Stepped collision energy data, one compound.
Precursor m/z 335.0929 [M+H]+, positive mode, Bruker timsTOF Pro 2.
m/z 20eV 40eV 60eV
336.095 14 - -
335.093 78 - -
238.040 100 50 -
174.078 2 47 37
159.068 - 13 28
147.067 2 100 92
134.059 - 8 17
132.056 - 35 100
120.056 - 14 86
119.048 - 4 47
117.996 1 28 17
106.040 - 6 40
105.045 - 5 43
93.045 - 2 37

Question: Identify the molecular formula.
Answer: C13H14N6O3S
Question: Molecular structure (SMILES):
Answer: Cc1noc(C)c1S(=O)(=O)Nc1nccc(-c2cnn(C)c2)n1
Question: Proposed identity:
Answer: 3,5-dimethyl-N-[4-(1-methyl-1H-pyrazol-4-yl)pyrimidin-2-yl]-1,2-oxazole-4-sulfonamide
